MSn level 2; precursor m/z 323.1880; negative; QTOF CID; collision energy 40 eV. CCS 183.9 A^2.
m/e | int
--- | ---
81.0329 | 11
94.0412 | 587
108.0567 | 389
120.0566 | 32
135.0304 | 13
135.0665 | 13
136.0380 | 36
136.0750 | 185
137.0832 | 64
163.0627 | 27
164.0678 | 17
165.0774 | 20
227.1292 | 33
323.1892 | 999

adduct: [M-H]-
formula: C19H24N4O
smiles: Cc1cccc(C2(C(=O)N3CCC(c4nnc[nH]4)C3)CCCC2)c1
